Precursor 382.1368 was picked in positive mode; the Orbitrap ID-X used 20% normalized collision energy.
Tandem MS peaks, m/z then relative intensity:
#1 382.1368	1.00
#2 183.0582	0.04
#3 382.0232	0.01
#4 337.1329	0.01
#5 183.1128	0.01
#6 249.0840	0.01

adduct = [M+H]+
formula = C18H18F3N3O3
groups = amide, benzene ring, pyridine, morpholine, trifluoromethyl
smiles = C(F)(F)(F)Oc1ccc(CNC(=O)c2cncc(N3CCOCC3)c2)cc1
